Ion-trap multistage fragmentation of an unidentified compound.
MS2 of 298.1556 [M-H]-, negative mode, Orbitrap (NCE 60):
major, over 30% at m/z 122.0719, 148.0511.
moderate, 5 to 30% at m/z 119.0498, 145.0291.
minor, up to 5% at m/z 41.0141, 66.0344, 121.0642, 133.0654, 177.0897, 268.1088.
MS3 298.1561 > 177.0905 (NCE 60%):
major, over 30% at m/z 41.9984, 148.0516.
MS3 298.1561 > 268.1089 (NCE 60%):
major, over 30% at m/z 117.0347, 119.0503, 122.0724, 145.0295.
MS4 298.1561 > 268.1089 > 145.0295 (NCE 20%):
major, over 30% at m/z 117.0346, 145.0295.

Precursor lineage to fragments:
C17H20N3O2- -(C8H9O)-> C9H11N3O-
C17H20N3O2- -(C2H6)-> C15H14N3O2-
Formula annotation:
C17H21N3O2
What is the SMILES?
COc1ccc(CC(C)C(=O)Nc2cc(C3CC3)[nH]n2)cc1
